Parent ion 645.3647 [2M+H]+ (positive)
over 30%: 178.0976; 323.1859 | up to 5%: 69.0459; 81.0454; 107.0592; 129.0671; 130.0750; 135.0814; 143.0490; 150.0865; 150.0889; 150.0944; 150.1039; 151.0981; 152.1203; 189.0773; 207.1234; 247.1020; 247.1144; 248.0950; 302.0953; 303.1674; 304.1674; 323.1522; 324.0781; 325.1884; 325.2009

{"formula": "C19H22N4O", "fragments": "323.1859 C19H23N4O+, 178.0976 C9H12N3O+, 150.1039 C8H12N3+", "name": "N-{1H,1aH,6H,6aH-cyclopropa[a]inden-1-yl}-3-(1H-pyrazol-4-yl)piperidine-1-carboxamide", "smiles": "O=C(NC1C2Cc3ccccc3C21)N1CCCC(c2cn[nH]c2)C1", "instrument": "Bruker timsTOF Pro 2", "collision_energy": "stepped 20/40/60 eV", "ccs": "235.2"}
